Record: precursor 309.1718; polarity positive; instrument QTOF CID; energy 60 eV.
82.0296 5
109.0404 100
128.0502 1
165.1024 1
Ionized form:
[M+H]+
Formula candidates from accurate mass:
C15H21FN4O2 (-1.1 ppm), C18H20N4O (+2.6 ppm), C10H24N6O3S (+4.8 ppm), C12H25ClN4O3 (+9.8 ppm); 24 CHNOPSFCl formulas within 10 ppm
Write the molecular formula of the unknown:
C18H20N4O
Main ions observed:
109.0404 C5H5N2O+
Total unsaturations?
11
Substructures:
amide; benzene ring; pyridine; pyrazole
Annotation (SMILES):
Cc1c(C(=O)Nc2nccc3ccccc23)cnn1CC(C)C
